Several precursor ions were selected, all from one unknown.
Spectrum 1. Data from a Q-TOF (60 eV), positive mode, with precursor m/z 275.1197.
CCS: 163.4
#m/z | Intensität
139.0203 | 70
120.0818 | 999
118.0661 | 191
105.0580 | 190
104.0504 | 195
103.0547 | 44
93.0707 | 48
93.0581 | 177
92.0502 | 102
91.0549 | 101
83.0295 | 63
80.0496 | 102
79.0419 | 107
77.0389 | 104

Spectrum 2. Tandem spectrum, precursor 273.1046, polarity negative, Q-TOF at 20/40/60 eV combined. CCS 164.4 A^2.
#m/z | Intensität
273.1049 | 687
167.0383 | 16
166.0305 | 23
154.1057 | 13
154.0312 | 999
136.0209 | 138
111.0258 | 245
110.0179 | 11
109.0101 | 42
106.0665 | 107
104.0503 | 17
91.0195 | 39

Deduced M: 274.1124 from 275.1197 as [M+H]+, 274.1119 from 273.1046 as [M-H]-.
Question: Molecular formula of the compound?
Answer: C15H15FN2O2
Question: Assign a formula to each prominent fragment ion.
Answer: from the [M+H]+ precursor, 139.0203 C7H4FO2+; 83.0295 C5H4F+; 80.0496 C5H6N+; 79.0419 C5H5N+; 77.0389 C6H5+
Question: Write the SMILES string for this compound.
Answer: c1(F)ccc(O)c(C(=O)NCC(C)c2ccncc2)c1
Question: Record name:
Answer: 5-fluoro-2-hydroxy-N-[2-(pyridin-4-yl)propyl]benzamide
